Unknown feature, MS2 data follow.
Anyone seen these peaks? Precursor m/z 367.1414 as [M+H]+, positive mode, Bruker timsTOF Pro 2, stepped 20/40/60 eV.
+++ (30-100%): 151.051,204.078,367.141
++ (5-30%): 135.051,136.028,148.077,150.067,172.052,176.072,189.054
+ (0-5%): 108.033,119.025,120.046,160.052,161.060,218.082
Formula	C19H18N4O4
Smiles	O(C)c1ccc(-c2noc(CCN3C(=O)C(C)Oc4ccccc43)n2)cn1
